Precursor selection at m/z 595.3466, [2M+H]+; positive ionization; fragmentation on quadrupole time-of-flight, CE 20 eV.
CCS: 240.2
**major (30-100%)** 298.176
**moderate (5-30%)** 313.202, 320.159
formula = C14H23N3O4
